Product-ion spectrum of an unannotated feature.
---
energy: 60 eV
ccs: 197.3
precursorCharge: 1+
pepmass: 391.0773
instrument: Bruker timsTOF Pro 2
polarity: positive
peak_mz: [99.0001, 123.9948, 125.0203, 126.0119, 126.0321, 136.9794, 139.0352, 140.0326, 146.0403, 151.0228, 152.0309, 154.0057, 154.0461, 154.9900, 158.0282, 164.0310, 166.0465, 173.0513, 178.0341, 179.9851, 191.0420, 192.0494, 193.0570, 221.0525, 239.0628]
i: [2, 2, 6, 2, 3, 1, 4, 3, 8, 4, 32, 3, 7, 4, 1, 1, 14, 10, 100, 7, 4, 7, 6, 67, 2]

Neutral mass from [M+H]+: 391.0773 - 1.0073 = 390.0700 Da.
Taking C18H13ClF2N4O2 from the 211 candidates at 10 ppm (+1.3 ppm error, RDBE 13).
Fragment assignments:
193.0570 C10H7F2N2+, loss of C8H7ClN2O2
192.0494 C10H6F2N2+, loss of C8H8ClN2O2
191.0420 C10H5F2N2+, loss of C8H9ClN2O2
179.9851 C8H3ClNO2+, loss of C10H11F2N3
178.0341 C9H4F2N2+, loss of C9H10ClN2O2
173.0513 C10H6FN2+, loss of C8H8ClFN2O2
Q: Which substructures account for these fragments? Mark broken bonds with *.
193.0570 *c1cc(C)n(-c2ccc(F)cc2F)n1
192.0494 *c1cc(C)n(-c2ccc(F)cc2F)n1
191.0420 *c1cc(C)n(-c2ccc(F)cc2F)n1
179.9851 *C(=O)Nc1ccc(C(*)=O)c(Cl)c1
Structure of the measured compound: N-(4-carbamoyl-3-chlorophenyl)-1-(2,4-difluorophenyl)-5-methyl-1H-pyrazole-3-carboxamide, C18H13ClF2N4O2, Cc1cc(C(=O)Nc2ccc(C(N)=O)c(Cl)c2)nn1-c1ccc(F)cc1F.
